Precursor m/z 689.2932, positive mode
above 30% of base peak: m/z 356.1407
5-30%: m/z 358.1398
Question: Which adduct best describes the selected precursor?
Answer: [2M+Na]+
Question: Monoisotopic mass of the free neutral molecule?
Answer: 333.1511
Question: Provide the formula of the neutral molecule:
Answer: C17H23N3O2S
Question: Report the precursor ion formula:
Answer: C34H46N6NaO4S2+
Question: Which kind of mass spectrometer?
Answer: Bruker timsTOF Pro 2
Question: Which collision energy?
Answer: 20 eV
Question: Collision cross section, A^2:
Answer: 250.1
